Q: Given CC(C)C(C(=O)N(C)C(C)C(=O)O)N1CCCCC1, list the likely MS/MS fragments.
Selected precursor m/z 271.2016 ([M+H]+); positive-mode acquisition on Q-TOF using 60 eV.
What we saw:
30-100%: [84.081 [C5H10N+] 110.097 [C7H12N+] 140.144 [C9H18N+]]
5-30%: [96.081 [C6H10N+] 124.112 [C8H14N+] 125.120 [C8H15N+]]
0-5%: [69.070 [C5H9+] 72.081 [C4H10N+] 82.065 [C5H8N+] 98.097 [C6H12N+] 138.128 [C9H16N+]]
CCS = 160.1
